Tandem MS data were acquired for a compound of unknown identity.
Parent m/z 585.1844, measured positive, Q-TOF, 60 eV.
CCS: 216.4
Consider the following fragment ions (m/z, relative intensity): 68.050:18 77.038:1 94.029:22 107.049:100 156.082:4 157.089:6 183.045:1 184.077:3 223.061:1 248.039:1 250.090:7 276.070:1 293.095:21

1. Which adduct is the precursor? [2M+H]+
2. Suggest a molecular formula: C14H16N2O3S
3. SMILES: CCS(=O)(=O)c1ccc(CNC(=O)c2ccc[nH]2)cc1
4. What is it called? N-{[4-(ethanesulfonyl)phenyl]methyl}-1H-pyrrole-2-carboxamide
